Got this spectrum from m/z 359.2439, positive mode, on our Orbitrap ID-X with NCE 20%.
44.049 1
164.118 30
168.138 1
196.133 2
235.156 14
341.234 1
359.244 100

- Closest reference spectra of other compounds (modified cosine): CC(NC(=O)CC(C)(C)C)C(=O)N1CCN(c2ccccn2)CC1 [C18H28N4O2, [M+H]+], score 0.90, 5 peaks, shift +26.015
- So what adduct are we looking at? [M+H]+
- what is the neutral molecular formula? C20H30N4O2
- Precursor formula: C20H31N4O2+
- Peak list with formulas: 235.156 C12H19N4O+; 164.118 C9H14N3+
- SMILES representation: CC(NC(=O)CC1CCCCC1)C(=O)NC1CCN(c2ccccn2)C1
